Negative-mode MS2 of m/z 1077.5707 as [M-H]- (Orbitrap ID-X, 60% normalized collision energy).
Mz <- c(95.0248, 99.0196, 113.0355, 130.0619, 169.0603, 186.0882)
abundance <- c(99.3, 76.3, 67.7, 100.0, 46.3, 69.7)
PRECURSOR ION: C51H81N8O17-
FORMULA: C51H82N8O17
RDBE: 15
SMILES: CCC(C)CC(C)CCCCCCCCC(=O)NC1CC(O)C(O)NC(=O)C2C(O)C(C)CN2C(=O)C(C(O)CC(N)=O)NC(=O)C(C(O)C(O)c2ccc(O)cc2)NC(=O)C2CC(O)CN2C(=O)C(C(C)O)NC1=O
NAME: Pneumocandin A0
